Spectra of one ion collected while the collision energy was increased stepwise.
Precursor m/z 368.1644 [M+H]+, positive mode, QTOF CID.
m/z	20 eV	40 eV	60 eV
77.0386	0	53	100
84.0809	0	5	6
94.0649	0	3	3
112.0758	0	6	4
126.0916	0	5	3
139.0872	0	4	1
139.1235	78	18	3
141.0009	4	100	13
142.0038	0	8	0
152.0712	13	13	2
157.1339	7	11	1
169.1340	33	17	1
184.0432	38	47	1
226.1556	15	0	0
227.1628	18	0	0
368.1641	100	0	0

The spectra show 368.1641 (C17H26N3O4S+) as the strongest signal at low energy, with 77.0386 (C6H5+) taking its place at high energy.
Fragments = 226.1556 C11H20N3O2+, 184.0432 C8H10NO2S+, 169.1340 C9H17N2O+, 157.1339 C8H17N2O+, 152.0712 C8H10NO2+, 141.0009 C6H5O2S+, 139.1235 C8H15N2+, 77.0386 C6H5+
Formula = C17H25N3O4S
Smiles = CCNC(=O)C1CCCN(C(=O)CN(C)S(=O)(=O)c2ccccc2)C1
Name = N-ethyl-1-[2-(N-methylbenzenesulfonamido)acetyl]piperidine-3-carboxamide
